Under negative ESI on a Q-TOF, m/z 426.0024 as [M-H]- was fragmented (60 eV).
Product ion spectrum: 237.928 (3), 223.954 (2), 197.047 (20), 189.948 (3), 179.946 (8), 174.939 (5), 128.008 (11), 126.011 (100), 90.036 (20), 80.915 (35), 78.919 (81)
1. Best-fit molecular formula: C17H16BrClFN3O2
2. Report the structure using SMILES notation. CN(CC(=O)Nc1ccccc1Cl)C(=O)CNc1ccc(Br)cc1F
